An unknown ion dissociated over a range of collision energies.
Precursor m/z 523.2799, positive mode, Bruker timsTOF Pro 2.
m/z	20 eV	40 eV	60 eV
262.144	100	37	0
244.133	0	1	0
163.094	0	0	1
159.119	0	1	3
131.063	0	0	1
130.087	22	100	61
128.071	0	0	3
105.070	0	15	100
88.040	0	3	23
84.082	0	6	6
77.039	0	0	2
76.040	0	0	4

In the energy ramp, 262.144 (C15H20NO3+) starts as the base peak and 105.070 (C8H9+) ends as it.
{"adduct": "[2M+H]+", "fragments": "262.144 C15H20NO3+; 130.087 C6H12NO2+; 105.070 C8H9+; 88.040 C3H6NO2+", "formula": "C15H19NO3", "smiles": "c1cc(CC(=O)N(CC(=O)O)C2CCC2)ccc1C"}
